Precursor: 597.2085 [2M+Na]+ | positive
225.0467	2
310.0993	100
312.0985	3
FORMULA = C15H17N3OS
INSTRUMENT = Bruker timsTOF Pro 2
COLLISION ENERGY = 20/40/60 eV combined
CCS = 219.7
